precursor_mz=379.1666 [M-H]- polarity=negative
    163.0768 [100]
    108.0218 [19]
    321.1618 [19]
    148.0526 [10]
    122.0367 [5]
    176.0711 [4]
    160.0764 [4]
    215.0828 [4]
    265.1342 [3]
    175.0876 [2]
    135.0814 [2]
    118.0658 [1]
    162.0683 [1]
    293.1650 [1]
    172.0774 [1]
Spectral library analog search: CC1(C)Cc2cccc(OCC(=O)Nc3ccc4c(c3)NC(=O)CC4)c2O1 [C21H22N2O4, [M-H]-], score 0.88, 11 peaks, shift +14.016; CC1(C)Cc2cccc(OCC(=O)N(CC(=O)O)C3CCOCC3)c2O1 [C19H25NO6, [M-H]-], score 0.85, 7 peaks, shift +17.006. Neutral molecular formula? C22H24N2O4. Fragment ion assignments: 321.1618 C20H21N2O2-, 163.0768 C10H11O2-, 108.0218 C6H4O2-. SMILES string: CC1(C)Cc2cccc(OCC(=O)Nc3ccc4c(c3)CCCC(=O)N4)c2O1. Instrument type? Bruker timsTOF Pro 2. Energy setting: 60 eV. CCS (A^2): 203.6.
